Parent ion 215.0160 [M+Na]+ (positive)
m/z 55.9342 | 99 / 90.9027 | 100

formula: C6H8O7
instrument: Orbitrap ID-X
collision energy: NCE 60%
